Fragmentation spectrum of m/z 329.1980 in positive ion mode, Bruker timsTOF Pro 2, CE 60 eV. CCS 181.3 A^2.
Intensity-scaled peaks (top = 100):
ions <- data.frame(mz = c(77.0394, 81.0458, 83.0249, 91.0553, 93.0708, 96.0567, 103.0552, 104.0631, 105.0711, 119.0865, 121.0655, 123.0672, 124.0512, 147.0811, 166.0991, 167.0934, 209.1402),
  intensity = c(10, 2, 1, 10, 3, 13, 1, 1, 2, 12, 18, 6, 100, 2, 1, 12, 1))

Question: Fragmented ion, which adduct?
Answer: [M+H]+
Question: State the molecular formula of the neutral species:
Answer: C18H24N4O2
Question: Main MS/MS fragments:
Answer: 124.0512 C5H6N3O+; 121.0655 C8H9O+; 96.0567 C4H6N3+
Question: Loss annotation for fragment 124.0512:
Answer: C13H19NO
Question: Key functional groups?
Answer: urea, benzene ring, pyrazole
Question: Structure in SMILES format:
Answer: Cc1ccc2c(c1)CN(C(=O)Nc1cc(C)n(C(C)C)n1)CCO2
